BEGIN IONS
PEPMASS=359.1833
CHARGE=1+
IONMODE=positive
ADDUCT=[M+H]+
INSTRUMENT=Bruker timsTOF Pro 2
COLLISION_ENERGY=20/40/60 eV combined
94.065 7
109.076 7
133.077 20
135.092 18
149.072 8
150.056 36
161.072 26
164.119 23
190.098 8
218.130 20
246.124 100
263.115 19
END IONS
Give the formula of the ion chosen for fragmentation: C17H23N6O3+
What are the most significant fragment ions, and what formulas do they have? 263.115 C12H15N4O3+; 246.124 C13H16N3O2+; 218.130 C12H16N3O+; 164.119 C9H14N3+; 161.072 C9H9N2O+; 150.056 C8H8NO2+; 135.092 C8H11N2+; 133.077 C8H9N2+
Proposed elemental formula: C17H22N6O3
Best-matching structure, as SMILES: Cc1c(C2C(C(=O)N(C)Cc3ncon3)CC(=O)N2C2CC2)cnn1C
